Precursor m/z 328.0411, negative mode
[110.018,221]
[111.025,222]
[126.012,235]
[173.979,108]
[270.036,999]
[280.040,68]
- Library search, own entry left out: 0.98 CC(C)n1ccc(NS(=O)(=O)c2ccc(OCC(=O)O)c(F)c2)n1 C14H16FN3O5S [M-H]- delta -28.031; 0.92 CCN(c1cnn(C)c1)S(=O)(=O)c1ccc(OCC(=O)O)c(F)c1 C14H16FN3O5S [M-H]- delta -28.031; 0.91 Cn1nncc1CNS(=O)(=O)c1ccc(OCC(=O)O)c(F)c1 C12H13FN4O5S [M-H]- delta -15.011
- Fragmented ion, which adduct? [M-H]-
- Provide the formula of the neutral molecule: C12H12FN3O5S
- Which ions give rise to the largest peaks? 270.036 C10H9FN3O3S-, 111.025 C6H4FO-
- RDBE: 8
- Structure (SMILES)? Cn1ccc(NS(=O)(=O)c2ccc(OCC(=O)O)c(F)c2)n1
- MS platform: Bruker timsTOF Pro 2
- Which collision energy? stepped 20/40/60 eV
- CCS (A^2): 162.3
